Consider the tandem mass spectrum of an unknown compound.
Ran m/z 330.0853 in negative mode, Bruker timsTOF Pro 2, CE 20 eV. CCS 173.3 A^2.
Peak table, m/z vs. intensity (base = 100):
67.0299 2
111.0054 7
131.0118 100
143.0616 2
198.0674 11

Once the [M-H]- adduct is accounted for, M = 330.0853 + 1.0073 = 331.0926 Da.
formula_candidates=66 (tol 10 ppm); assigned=C17H12F3N3O; error=-2.0 ppm; rdbe=12
Fragment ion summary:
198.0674 C11H8N3O-, loss of C6H3F3
131.0118 C6H2F3-, loss of C11H9N3O
111.0054 C6HF2-, loss of C11H10FN3O
Fragmentation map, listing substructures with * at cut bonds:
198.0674 *C(=O)NCc1ccccc1-n1ccnc1
131.0118 *c1c(F)cc(F)cc1F
Identified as O=C(NCc1ccccc1-n1ccnc1)c1c(F)cc(F)cc1F (molecular formula C17H12F3N3O).
